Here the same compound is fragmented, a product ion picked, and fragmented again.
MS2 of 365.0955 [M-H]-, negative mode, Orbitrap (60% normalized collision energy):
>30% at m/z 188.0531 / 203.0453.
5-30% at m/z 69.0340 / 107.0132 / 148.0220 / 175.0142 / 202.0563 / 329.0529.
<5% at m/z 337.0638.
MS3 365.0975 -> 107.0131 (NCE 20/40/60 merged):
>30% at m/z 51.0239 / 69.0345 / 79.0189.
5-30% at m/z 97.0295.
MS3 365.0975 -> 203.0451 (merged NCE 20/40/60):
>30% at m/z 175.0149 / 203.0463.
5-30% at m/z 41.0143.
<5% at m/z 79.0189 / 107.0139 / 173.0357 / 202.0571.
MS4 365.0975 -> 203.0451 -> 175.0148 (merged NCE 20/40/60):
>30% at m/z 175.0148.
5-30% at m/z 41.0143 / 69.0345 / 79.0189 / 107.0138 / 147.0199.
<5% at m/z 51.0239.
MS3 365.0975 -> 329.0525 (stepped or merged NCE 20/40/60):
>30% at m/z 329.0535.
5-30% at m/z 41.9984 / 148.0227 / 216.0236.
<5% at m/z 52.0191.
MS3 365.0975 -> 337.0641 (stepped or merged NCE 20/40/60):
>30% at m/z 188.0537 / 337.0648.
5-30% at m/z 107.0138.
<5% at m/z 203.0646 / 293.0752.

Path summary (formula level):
C20H17N2O3S- -(C14H14N2OS)-> C6H3O2-
C20H17N2O3S- -(H6NO)-> C20H11NO2S-
C20H17N2O3S- -(C2H4)-> C18H13N2O3S-
Q: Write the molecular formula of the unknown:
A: C20H18N2O3S
Q: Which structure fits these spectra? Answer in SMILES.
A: Cc1ccc(-c2csc(NC(=O)c3ccc4c(c3)OCCO4)n2)c(C)c1
